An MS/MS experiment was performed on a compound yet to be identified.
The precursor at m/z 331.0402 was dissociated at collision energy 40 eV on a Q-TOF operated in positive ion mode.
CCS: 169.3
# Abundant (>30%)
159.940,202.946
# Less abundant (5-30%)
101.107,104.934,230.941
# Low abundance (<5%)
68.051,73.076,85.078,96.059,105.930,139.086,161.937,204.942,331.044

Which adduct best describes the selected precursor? [M+H]+
Exact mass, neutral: 330.0328
Give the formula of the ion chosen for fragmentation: C11H16BrN4O3+
Propose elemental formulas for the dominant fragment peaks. 230.941 C6H4BrN2O3+, 202.946 C5H4BrN2O2+, 101.107 C5H13N2+
m/z 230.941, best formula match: C6H4BrN2O3+
Single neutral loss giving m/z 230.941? C5H12N2
What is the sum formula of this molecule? C11H15BrN4O3
Unsaturation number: 6
Q: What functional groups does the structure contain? amide; secondary amine; pyrrolidine; pyrimidine; aryl bromide
Propose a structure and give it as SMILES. CN(C(=O)Cn1cc(Br)c(=O)[nH]c1=O)C1CCNC1
